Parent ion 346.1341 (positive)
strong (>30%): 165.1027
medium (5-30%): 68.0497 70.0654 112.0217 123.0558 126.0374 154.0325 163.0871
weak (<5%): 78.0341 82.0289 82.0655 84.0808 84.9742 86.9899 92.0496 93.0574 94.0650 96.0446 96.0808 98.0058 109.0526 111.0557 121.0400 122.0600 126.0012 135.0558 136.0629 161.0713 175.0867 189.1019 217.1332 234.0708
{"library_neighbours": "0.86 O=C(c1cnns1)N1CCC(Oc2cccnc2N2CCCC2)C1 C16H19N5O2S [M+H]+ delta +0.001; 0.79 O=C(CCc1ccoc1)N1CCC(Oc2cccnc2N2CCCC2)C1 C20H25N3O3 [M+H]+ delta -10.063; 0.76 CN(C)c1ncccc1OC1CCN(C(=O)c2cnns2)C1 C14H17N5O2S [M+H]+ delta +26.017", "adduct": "[M+H]+", "formula": "C16H19N5O2S", "diagnostic_ions": "70.0654 = pyrrolinium (proline/pyrrolidine immonium)", "name": "2-(pyrrolidin-1-yl)-3-{[1-(1,2,3-thiadiazole-4-carbonyl)pyrrolidin-3-yl]oxy}pyridine", "smiles": "c1(C(=O)N2CCC(Oc3cccnc3N3CCCC3)C2)csnn1", "instrument": "Bruker timsTOF Pro 2", "collision_energy": "40 eV", "ccs": "171.1"}
